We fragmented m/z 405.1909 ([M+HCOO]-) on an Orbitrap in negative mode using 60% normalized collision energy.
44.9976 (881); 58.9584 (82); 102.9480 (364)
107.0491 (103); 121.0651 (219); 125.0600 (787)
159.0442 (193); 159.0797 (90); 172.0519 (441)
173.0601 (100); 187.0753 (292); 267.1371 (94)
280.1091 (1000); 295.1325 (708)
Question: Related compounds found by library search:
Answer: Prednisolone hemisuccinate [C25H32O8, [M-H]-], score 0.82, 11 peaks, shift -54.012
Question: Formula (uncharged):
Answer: C21H28O5
Question: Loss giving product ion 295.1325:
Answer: C3H10O4
Question: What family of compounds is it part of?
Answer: Steroids and steroid derivatives / Hydroxysteroids
Question: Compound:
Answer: prednisolone
Question: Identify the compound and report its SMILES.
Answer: CC12C=CC(=O)C=C1CCC1C2C(O)CC2(C)C1CCC2(O)C(=O)CO
